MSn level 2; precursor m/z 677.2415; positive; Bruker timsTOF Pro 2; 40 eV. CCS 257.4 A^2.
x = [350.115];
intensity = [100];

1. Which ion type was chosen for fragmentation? [2M+Na]+
2. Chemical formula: C14H21N3O4S
